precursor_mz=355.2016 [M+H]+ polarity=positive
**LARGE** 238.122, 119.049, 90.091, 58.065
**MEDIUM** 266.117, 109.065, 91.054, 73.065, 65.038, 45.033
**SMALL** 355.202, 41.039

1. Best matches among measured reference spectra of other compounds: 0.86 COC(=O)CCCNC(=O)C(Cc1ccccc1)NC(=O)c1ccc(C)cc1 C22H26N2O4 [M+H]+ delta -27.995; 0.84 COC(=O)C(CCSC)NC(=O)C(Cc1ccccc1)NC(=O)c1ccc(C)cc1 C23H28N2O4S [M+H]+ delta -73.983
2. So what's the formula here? C21H26N2O3
3. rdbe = 10
4. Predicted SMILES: COCCCNC(=O)C(Cc1ccccc1)NC(=O)c1ccc(C)cc1
5. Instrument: Orbitrap ID-X, MSn scans merged into one pseudo-MS2
6. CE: NCE 15/20/40/60 merged
